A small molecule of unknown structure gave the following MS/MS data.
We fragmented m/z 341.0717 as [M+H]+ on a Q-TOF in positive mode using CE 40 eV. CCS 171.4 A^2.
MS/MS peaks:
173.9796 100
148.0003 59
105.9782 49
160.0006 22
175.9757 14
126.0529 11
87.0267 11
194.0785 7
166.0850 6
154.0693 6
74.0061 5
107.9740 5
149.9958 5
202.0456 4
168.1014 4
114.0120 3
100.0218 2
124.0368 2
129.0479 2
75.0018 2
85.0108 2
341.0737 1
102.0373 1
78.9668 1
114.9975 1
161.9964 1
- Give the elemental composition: C11H15F3N4OS2
- What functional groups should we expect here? urea, thioether, trifluoromethyl
- What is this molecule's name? 3-cyclobutyl-1-[3-(methylsulfanyl)-1,2,4-thiadiazol-5-yl]-3-(3,3,3-trifluoropropyl)urea
- Annotated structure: C(CN(C(=O)Nc1nc(SC)ns1)C1CCC1)C(F)(F)F
